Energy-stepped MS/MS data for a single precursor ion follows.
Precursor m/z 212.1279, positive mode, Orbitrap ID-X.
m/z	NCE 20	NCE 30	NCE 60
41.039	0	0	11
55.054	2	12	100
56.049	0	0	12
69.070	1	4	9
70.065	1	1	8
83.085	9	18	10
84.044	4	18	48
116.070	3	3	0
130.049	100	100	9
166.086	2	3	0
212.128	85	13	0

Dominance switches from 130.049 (C5H8NO3+) to 55.054 (C4H7+) across the collision energy range.
1. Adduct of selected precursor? [M+H]+
2. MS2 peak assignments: 130.049 C5H8NO3+, 84.044 C4H6NO+, 83.085 C6H11+, 56.049 C3H6N+, 55.054 C4H7+, 41.039 C3H5+
3. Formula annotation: C11H17NO3
4. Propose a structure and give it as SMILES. O=C(O)C1CC(=O)N(C2CCCCC2)C1
